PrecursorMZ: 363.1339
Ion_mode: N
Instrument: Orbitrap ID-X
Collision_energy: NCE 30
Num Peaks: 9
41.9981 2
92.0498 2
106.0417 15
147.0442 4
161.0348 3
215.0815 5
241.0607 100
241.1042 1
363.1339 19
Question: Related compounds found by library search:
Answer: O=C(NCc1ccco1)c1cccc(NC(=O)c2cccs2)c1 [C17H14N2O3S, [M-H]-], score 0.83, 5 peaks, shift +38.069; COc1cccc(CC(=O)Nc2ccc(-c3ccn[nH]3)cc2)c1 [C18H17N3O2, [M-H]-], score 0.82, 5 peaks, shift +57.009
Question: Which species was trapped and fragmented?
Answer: [M-H]-
Question: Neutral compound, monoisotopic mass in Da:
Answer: 364.1423
Question: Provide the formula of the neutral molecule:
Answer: C21H20N2O4
Question: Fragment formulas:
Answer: 241.0607 C13H9N2O3-, 215.0815 C12H11N2O2-, 161.0348 C8H5N2O2-, 147.0442 C9H7O2-, 106.0417 C7H6O-
Question: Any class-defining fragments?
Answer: 41.9981 = cyanate
Question: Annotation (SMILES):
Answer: COc1ccc(CC(=O)Nc2cccc(C(=O)NCc3ccco3)c2)cc1
